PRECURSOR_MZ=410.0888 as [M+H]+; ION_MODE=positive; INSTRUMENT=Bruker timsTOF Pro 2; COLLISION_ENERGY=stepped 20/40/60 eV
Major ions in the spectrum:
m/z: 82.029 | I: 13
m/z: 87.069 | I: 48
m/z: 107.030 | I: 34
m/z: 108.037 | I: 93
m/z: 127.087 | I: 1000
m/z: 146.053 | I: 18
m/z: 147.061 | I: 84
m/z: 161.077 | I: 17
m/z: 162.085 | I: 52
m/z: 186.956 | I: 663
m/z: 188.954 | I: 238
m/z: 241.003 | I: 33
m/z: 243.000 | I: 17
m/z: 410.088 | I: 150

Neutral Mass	409.0801
Precursor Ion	C18H22BrFN3O2+
Fragments	241.003 C11H11BrF+; 186.956 C7H5BrF+; 162.085 C11H11F+; 127.087 C6H11N2O+
Formula	C18H21BrFN3O2
Smiles	CN(C)Cc1cc(C(=O)NC(CC2CC2)c2cc(F)cc(Br)c2)no1
